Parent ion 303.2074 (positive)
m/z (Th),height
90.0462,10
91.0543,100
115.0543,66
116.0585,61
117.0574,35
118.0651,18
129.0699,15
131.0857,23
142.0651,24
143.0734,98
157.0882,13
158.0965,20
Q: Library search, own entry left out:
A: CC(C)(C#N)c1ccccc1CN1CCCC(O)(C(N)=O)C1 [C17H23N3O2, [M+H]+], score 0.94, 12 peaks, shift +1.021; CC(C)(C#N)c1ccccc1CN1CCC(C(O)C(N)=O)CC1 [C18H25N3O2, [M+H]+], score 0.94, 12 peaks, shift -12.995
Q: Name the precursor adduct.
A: [M+H]+
Q: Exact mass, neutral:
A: 302.1994
Q: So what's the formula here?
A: C18H26N2O2
Q: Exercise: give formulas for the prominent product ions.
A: 158.0965 C11H12N+; 143.0734 C10H9N+; 142.0651 C10H8N+; 131.0857 C10H11+; 118.0651 C8H8N+; 117.0574 C8H7N+; 115.0543 C9H7+; 91.0543 C7H7+
Q: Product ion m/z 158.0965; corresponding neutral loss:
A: C7H15NO2
Q: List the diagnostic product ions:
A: 91.0543 = benzyl/tropylium
Q: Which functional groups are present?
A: methoxy; tertiary amine; nitrile; benzene ring; pyrrolidine
Q: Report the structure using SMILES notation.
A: COCC1CC(OC)CN1Cc1ccccc1C(C)(C)C#N
Q: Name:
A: 2-(2-{[(2S,4R)-4-methoxy-2-(methoxymethyl)pyrrolidin-1-yl]methyl}phenyl)-2-methylpropanenitrile
Q: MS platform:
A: Bruker timsTOF Pro 2
Q: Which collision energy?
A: 60 eV
Q: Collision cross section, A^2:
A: 167.6
